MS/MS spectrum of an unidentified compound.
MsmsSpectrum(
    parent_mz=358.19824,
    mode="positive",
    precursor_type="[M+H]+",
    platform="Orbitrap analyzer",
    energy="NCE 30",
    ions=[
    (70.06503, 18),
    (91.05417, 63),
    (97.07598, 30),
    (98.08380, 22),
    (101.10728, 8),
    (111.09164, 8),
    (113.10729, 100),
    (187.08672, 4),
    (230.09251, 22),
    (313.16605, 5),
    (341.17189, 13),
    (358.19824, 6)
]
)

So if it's [M+H]+, the molecule itself is 358.19824 - 1.0073 = 357.1910 Da.
Q: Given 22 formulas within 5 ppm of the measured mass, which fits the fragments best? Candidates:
C17H31N3OS2 +0.3 ppm, 91%
C14H27ClF3N5 +0.7 ppm, 69%
C17H23N7O2 -1.0 ppm, 100%
C16H27N3O6 +2.7 ppm, 85%
C14H24FN7O3 -4.2 ppm, 87%
The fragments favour C17H23N7O2 (-1.0 ppm; RDBE 10).
Fragment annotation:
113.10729 C6H13N2+, loss of C11H11N5O2
98.08380 C5H10N2+, loss of C12H14N5O2
97.07598 C5H9N2+, loss of C12H15N5O2
91.05417 C7H7+, loss of C10H17N7O2; benzyl/tropylium
70.06503 C4H8N+, loss of C13H16N6O2
Fragment-to-structure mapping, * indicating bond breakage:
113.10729 *CN1CCN(C)CC1
98.08380 *N1CCN(C)CC1
97.07598 *N1CCN(C)CC1
91.05417 *Cc1ccccc1
Answer: C17H23N7O2, CN1CCN(CC(=O)Nc2c(C(N)=O)nnn2Cc2ccccc2)CC1
